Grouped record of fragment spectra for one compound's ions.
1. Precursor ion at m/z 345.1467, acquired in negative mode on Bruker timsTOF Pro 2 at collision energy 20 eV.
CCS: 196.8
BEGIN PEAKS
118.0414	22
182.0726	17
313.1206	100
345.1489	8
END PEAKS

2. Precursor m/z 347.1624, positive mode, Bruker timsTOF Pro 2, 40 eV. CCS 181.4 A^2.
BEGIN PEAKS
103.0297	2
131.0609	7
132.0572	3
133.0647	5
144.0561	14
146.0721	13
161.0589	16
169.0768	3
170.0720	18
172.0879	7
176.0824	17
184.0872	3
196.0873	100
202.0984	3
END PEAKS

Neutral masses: 346.1540 from 345.1467 as [M-H]-; 346.1551 from 347.1624 as [M+H]+.
Formula	C19H18N6O
Fragments	from the [M+H]+ precursor, 196.0873 C12H10N3+; 176.0824 C9H10N3O+; 170.0720 C10H8N3+; 146.0721 C8H8N3+; 144.0561 C8H6N3+
Smiles	COC1CC(c2nc(-c3cccnc3)c[nH]2)N(c2ncccc2C#N)C1
